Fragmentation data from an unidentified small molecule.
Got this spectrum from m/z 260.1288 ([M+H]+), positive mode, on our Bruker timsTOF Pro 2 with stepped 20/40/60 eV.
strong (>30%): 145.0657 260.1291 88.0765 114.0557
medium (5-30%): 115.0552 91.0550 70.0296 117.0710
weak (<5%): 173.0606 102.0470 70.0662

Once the [M+H]+ adduct is accounted for, M = 260.1288 - 1.0073 = 259.1215 Da.
Considering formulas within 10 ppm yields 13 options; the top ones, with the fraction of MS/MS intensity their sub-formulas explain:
C12H18FNO4 -1.8 ppm, 46%
C6H19FN5O3P +2.2 ppm, 82%
C15H17NO3 +2.6 ppm, 100%
C9H18N5O2P +6.6 ppm, 91%
C8H14FN7O2 +8.6 ppm, 100%
Tie-break: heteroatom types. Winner C15H17NO3 (+2.6 ppm, RDBE 8); runner-up C8H14FN7O2 needs more element kinds.
Diagnostic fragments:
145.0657 C10H9O+, loss of C5H9NO2
117.0710 C9H9+, loss of C6H9NO3
115.0552 C9H7+, loss of C6H11NO3
114.0557 C5H8NO2+, loss of C10H10O
91.0550 C7H7+, loss of C8H11NO3
88.0765 C4H10NO+, loss of C11H8O2
70.0296 C3H4NO+, loss of C12H14O2
Portions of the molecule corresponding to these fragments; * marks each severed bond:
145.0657 *Cc1coc2cc(C)ccc12
114.0557 *C(=O)N1CCOCC1
88.0765 *N1CCOCC1
These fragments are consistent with 2-(6-methyl-1-benzofuran-3-yl)-1-(morpholin-4-yl)ethan-1-one, C15H17NO3 (Cc1ccc2c(CC(=O)N3CCOCC3)coc2c1).
